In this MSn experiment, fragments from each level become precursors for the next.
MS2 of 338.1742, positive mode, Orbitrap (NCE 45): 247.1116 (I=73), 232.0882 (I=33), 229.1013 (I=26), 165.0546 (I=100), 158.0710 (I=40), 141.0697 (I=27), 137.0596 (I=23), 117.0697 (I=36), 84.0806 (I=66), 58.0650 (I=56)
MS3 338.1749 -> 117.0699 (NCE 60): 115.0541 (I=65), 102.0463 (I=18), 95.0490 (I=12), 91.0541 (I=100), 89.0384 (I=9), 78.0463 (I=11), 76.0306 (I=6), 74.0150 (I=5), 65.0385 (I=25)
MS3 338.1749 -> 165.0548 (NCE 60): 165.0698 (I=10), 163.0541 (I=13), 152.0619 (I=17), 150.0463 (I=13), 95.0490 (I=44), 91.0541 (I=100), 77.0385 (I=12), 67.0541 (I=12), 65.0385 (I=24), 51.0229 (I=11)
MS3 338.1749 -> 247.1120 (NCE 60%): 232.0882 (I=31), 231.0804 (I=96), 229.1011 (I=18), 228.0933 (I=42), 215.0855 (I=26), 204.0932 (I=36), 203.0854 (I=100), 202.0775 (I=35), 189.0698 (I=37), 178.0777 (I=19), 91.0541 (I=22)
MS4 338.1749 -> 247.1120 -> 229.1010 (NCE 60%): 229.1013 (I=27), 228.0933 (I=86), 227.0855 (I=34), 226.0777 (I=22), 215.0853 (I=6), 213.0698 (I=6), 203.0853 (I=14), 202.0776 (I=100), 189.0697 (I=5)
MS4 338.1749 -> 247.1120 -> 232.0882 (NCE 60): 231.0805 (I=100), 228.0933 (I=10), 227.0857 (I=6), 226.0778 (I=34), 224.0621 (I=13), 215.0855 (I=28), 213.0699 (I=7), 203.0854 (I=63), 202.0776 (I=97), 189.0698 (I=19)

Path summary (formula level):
C21H24NO3+ -(C12H15NO3)-> C9H9+
C21H24NO3+ -(C12H15N)-> C9H9O3+
C21H24NO3+ -(C3H9NO2)-> C18H15O+ -(H2O)-> C18H13+
C21H24NO3+ -(C3H9NO2)-> C18H15O+ -(CH3)-> C17H12O+
Which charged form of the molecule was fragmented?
[M+H]+
Which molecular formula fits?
C21H23NO3
Proposed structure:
CN(C)CCC=C1c2ccccc2COc2ccc(CC(=O)O)cc21
Best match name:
Olopatadine
